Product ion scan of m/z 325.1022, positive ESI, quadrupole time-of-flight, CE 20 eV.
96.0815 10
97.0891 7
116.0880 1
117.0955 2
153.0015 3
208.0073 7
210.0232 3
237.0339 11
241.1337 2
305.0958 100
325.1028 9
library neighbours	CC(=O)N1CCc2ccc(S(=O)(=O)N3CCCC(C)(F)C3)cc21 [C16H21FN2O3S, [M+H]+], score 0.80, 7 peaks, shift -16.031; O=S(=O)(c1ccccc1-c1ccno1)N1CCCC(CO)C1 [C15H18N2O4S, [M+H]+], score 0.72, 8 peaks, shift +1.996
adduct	[M+H]+
formula	C15H17FN2O3S
fragments	305.0958 C15H17N2O3S+, 208.0073 C9H6NO3S+, 97.0891 C6H11N+, 96.0815 C6H10N+
smiles	CC1(F)CCCN(S(=O)(=O)c2ccccc2-c2ccno2)C1
